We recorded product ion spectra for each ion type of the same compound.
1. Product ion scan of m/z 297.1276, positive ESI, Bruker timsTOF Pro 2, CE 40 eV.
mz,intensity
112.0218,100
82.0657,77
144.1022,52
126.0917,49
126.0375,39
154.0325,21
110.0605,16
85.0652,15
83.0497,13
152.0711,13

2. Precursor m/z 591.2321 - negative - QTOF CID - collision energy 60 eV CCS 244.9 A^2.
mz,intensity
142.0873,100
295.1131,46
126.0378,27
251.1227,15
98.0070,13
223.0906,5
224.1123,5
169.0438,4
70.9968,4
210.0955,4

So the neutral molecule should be 296.1203 from 297.1276 as [M+H]+, 296.1197 from 591.2321 as [2M-H]-.
Formula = C14H20N2O3S
Fragments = from the [2M-H]- precursor, 251.1227 C13H19N2OS-, 223.0906 C11H15N2OS-, 142.0873 C7H12NO2-, 126.0378 C6H8NS-, 98.0070 C4H4NS-
Smiles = Cc1ncsc1CCC(=O)N1CCC(CC(=O)O)CC1
